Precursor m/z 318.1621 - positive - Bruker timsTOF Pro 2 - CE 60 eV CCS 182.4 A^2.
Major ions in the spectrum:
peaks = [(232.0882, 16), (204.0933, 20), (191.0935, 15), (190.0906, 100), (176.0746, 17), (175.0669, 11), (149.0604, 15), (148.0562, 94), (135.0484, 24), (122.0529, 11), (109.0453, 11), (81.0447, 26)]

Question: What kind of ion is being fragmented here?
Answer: [M+H]+
Question: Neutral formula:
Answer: C17H20FN3O2
Question: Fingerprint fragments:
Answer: 109.0453 = fluorobenzyl
Question: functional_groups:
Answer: amide, benzene ring, imidazole, aryl fluoride
Question: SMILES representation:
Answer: Cc1nccn1-c1ccc(CNC(=O)C2OCCC2C)cc1F
